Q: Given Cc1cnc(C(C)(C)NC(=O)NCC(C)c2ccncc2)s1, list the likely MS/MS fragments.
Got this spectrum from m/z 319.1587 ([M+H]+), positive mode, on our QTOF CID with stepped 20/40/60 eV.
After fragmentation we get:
73.011:9 100.022:4[C4H6NS+] 108.082:2[C7H10N+] 120.082:19[C8H10N+] 137.108:3[C8H13N2+] 140.054:100[C7H10NS+] 142.050:6 157.080:7[C7H13N2S+] 163.087:2[C9H11N2O+] 180.113:6[C9H14N3O+] 183.059:4[C8H11N2OS+]
Collision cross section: 169.1
